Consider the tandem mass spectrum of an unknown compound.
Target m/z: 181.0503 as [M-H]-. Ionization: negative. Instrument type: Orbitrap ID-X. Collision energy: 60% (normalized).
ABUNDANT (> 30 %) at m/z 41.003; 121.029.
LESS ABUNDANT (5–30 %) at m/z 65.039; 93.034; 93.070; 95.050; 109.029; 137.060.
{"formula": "C9H10O4", "smiles": "O=C(O)CCc1ccc(O)cc1O"}
